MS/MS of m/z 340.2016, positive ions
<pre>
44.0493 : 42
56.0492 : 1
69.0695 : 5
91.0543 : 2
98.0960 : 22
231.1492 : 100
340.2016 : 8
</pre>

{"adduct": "[M+H]+", "formula": "C20H25N3O2", "fragments": "231.1492 C14H19N2O+, 98.0960 C6H12N+, 69.0695 C5H9+, 44.0493 C2H6N+", "diagnostic_ions": "91.0543 = benzyl/tropylium", "groups": "urea; benzene ring; pyridine; piperidine", "smiles": "Cc1cccc(OCC2CCCN(C(=O)NCc3ccccc3)C2)n1", "instrument": "Orbitrap ID-X", "collision_energy": "merged NCE 15/20/60"}
